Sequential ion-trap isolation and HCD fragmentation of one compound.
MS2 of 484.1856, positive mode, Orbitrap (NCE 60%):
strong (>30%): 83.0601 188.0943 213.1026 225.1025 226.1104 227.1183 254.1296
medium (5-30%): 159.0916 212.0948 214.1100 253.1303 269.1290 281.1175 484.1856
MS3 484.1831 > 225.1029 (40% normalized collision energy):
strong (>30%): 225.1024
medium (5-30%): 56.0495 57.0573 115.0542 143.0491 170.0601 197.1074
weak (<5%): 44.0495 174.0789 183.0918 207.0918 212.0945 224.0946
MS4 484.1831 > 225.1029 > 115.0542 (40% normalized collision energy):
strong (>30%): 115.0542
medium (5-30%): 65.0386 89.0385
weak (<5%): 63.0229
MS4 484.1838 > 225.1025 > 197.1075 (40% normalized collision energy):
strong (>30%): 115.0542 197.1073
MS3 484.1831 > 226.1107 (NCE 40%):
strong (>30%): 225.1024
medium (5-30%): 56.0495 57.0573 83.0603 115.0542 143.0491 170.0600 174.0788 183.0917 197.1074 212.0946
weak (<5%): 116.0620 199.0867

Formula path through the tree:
C26H25F3N3O3+ -(C12H12F3NO2)-> C14H13N2O+ -(CO)-> C13H13N2+
PRECURSOR_TYPE: [M+H]+. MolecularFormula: C26H24F3N3O3. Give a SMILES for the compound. COc1cc(C=C2CCC3COCC(c4cc(F)c(F)c(F)c4)N3C2=O)ccc1-n1cnc(C)c1. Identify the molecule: gamma-Secretase Modulators.
